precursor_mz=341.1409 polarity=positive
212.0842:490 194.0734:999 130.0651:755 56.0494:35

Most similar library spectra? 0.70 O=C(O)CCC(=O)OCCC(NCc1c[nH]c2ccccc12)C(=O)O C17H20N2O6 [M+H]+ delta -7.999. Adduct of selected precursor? [M+H]+. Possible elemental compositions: C11H25N4O4PS (+0.6 ppm), C10H18F6N4O2 (+0.7 ppm), C18H25FOS2 (+1.6 ppm), C20H21ClN2O (-1.8 ppm); 31 CHNOPSFCl formulas within 5 ppm. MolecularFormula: C20H21ClN2O. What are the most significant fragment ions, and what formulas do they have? 212.0842 C11H15ClNO+, 194.0734 C11H13ClN+, 130.0651 C9H8N+, 56.0494 C3H6N+. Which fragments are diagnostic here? 130.0651 = indolylmethyl (quinolinium). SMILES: OC1(c2ccc(Cl)cc2)CCN(Cc2c[nH]c3ccccc23)CC1. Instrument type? Orbitrap ID-X. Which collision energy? NCE 20.
